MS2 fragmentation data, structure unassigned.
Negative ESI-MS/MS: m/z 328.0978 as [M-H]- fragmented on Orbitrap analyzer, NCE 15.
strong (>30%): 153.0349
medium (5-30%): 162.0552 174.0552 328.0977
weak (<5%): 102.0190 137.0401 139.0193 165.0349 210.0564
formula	C18H16FNO4
groups	ester, amide, ketone, benzene ring, aryl fluoride
smiles	O=C(Cc1ccccc1)NCC(=O)OCC(=O)c1ccc(F)cc1
